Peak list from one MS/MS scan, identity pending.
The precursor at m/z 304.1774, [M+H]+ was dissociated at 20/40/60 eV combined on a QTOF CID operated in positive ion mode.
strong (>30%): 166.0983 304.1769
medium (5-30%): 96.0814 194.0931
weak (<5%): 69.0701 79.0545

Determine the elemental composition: C15H21N5O2
In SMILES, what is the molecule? N#CCCN(C(=O)Cn1nc2n(c1=O)CCCCC2)C1CC1
